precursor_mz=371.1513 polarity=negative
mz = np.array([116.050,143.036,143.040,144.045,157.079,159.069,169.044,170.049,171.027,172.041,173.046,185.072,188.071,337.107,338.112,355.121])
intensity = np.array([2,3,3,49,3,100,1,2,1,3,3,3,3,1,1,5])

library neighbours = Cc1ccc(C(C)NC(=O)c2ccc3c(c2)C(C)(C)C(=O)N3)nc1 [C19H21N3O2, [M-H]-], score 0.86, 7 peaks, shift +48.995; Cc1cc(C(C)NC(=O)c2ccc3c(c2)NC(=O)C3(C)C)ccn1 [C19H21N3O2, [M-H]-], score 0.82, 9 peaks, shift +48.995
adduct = [M-H]-
formula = C22H20N4O2
precursor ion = C22H19N4O2-
name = 3,3-dimethyl-2-oxo-N-[(5-phenylpyrimidin-2-yl)methyl]-2,3-dihydro-1H-indole-5-carboxamide
smiles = CC1(C)C(=O)Nc2ccc(C(=O)NCc3ncc(-c4ccccc4)cn3)cc21
instrument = Bruker timsTOF Pro 2
collision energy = 60 eV
ccs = 209.9
